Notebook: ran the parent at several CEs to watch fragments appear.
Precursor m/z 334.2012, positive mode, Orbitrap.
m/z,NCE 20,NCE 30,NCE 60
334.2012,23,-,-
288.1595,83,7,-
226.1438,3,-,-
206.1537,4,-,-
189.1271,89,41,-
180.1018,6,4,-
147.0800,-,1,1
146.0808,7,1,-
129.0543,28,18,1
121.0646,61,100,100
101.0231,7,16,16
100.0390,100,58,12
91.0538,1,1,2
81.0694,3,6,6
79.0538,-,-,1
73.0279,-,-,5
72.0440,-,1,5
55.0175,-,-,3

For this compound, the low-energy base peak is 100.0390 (C4H6NO2+) and the high-energy base peak is 121.0646 (C8H9O+).
What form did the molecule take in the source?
[M+H]+
Key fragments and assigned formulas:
288.1595 C17H22NO3+; 189.1271 C13H17O+; 129.0543 C6H9O3+; 121.0646 C8H9O+; 101.0231 C4H5O3+; 100.0390 C4H6NO2+
Which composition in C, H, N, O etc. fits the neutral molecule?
C19H27NO4
Structure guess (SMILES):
C(CC(=O)NCC1(c2ccc(OC)cc2)CCCC1)C(=O)OCC
